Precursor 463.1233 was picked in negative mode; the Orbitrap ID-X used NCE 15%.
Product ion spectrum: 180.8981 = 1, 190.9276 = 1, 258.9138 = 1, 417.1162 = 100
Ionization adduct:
[M+HCOO]-
Which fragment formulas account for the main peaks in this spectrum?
417.1162 C20H16F3N4O3-
What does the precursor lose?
CH2O2 (formic acid from the adduct) to 417.1162
What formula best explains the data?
C20H17F3N4O3
Note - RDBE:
13
Into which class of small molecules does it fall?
Diazines / Pyrimidines and pyrimidine derivatives
Groups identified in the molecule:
amide, alcohol, aniline nitrogen, benzene ring, pyrimidine, trifluoromethyl
Chemical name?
GNF-5
Propose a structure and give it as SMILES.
O=C(NCCO)c1cccc(-c2cc(Nc3ccc(OC(F)(F)F)cc3)ncn2)c1
